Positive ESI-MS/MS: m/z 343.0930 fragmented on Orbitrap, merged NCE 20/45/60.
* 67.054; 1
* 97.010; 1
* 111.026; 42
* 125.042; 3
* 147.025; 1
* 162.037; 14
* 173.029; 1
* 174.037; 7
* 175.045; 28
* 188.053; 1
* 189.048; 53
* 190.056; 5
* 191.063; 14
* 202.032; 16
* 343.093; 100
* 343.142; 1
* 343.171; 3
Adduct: [M+H]+
Candidate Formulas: C13H11ClN10 (+0.2 ppm), C9H16ClFN6O5 (+0.7 ppm), C18H18N2OS2 (-1.0 ppm), C11H15N6O5P (+4.6 ppm); 49 CHNOPSFCl formulas within 5 ppm
Formula: C18H18N2OS2
Fragments: 189.048 C10H9N2S+; 175.045 C10H9NS+; 111.026 C6H7S+
Groups: amide, pyridine, thiophene
Smiles: Cc1ccsc1CCC(=O)NCc1ccnc(-c2ccsc2)c1
